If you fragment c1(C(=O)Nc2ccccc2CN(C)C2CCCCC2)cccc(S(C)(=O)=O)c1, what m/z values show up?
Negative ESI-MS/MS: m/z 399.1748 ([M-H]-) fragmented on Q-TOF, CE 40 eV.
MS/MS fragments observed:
399.174 63 C22H27N2O3S-
243.158 3
243.150 3 C15H19N2O-
155.018 100 C7H7O2S-
131.037 3 C8H5NO-
92.028 3
78.986 46 CH3O2S-
63.963 6 O2S-
